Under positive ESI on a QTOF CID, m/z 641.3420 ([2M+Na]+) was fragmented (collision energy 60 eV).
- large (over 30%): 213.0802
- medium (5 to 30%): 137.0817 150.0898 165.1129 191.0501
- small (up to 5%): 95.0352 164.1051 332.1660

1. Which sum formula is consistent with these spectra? C17H27NO2S
2. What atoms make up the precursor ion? C34H54N2NaO4S2+
3. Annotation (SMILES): CCC(C)(C)NC(=O)C(C)S(=O)Cc1cc(C)ccc1C
